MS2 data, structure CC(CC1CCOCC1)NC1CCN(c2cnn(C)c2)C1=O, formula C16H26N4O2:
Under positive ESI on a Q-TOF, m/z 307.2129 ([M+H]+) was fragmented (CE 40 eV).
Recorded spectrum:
(95.0604;0.12) "C5H7N2+"
(96.0562;0.06) "C4H6N3+"
(108.0559;0.07) "C5H6N3+"
(110.0345;0.06) "C4H4N3O+"
(110.0715;1.00) "C5H8N3+"
(122.0704;0.08) "C6H8N3+"
(128.1066;0.08) "C7H14NO+"
(136.0510;0.12) "C6H6N3O+"
(136.0868;0.11) "C7H10N3+"
(164.0822;0.93) "C8H10N3O+"
(171.1147;0.09)
(181.1113;0.05)
CCS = 179.1
